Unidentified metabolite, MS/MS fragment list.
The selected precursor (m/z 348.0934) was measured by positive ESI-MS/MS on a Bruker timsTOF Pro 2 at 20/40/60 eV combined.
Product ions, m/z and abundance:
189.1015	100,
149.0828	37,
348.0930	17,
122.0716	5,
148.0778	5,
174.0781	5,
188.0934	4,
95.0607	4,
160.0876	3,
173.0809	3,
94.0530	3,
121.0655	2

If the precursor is [M+H]+, then M = 348.0934 - 1.0073 = 347.0861 Da.
Within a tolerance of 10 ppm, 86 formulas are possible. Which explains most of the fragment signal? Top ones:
C15H14FN5O2S +2.6 ppm, 100%
C12H13ClF3N7 -3.4 ppm, 100%
C15H17N5OS2 -3.8 ppm, 100%
Tie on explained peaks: C15H14FN5O2S vs C12H13ClF3N7. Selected C15H14FN5O2S at +2.6 ppm, RDBE 11.
Key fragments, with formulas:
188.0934 C9H10N5+, loss of C6H5FO2S
95.0607 C5H7N2+, loss of C10H8FN3O2S
Structural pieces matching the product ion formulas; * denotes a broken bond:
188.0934 *Nc1cc(C)nn1-c1ccc(C)nn1
95.0607 *c1ccc(C)nn1
Spectrum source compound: Cc1ccc(-n2nc(C)cc2NS(=O)(=O)c2ccc(F)cc2)nn1, C15H14FN5O2S.
